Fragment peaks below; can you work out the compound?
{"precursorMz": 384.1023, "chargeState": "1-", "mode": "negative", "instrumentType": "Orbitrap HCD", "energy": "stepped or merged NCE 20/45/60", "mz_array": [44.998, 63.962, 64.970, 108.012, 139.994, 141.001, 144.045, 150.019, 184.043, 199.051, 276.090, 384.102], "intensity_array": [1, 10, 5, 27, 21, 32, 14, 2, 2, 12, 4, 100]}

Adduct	[M-H]-
Formula	C19H19N3O4S
Smiles	CN(C)S(=O)(=O)c1ccc(C(=O)NCc2ccnc(-c3ccco3)c2)cc1
